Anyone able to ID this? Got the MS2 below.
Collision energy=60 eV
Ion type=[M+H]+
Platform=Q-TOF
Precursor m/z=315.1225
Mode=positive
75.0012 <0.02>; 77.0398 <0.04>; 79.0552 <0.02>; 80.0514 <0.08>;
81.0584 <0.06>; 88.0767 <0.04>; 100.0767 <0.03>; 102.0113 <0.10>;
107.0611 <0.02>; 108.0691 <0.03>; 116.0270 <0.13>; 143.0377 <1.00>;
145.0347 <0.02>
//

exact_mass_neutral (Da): 314.1146
What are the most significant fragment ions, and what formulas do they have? 143.0377 C6H8ClN2+, 100.0767 C5H10NO+, 88.0767 C4H10NO+, 81.0584 C5H7N+, 80.0514 C5H6N+
Fragment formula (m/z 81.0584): C5H7N+
m/z 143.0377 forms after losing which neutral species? C7H12N2O3
Formula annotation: C13H19ClN4O3
Rings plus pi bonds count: 6
Which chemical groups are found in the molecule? amide, morpholine, pyrazole, aryl chloride
Propose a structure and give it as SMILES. Cc1nn(CC(=O)NCC(=O)N2CCOCC2)c(C)c1Cl
